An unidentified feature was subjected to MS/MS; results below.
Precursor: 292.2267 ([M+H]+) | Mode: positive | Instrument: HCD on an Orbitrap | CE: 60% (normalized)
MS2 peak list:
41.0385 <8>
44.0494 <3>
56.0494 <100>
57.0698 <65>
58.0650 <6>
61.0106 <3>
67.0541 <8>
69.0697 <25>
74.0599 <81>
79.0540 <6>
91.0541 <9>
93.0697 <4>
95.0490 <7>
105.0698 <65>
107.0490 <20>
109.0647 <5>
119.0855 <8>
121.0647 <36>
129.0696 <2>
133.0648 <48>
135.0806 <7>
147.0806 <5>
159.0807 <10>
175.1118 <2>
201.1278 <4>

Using [M+H]+, the arithmetic 292.2267 - 1.0073 gives 291.2194 Da for M.
Only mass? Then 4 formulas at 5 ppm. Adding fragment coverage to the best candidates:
C18H29NO2 -1.4 ppm, 96%
C13H30ClN5 +1.5 ppm, 59%
C11H29N7S -3.7 ppm, 41%
C11H26FN7O +3.9 ppm, 56%
m/z 74.0599 fits C3H8NO+ from C18H29NO2 but has no sub-formula in C13H30ClN5.
Preferred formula C18H29NO2 -- -1.4 ppm, RDBE 5, strongest fragment support.
Key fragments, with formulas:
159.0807 C11H11O+, loss of C7H19NO
133.0648 C9H9O+, loss of C9H21NO
121.0647 C8H9O+, loss of C10H21NO
107.0490 C7H7O+, loss of C11H23NO
105.0698 C8H9+, loss of C10H21NO2
74.0599 C3H8NO+, loss of C15H22O
69.0697 C5H9+, loss of C13H21NO2
57.0698 C4H9+, loss of C14H21NO2; butyl cation
56.0494 C3H6N+, loss of C15H24O2
Rough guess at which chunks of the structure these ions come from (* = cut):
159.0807 *Oc1ccccc1C1CCCC1
107.0490 *COc1ccccc1*
74.0599 *CC(O)CN*
69.0697 *C1CCCC1
Assigned: penbutolol / C18H29NO2 / CC(C)(C)NCC(O)COc1ccccc1C1CCCC1
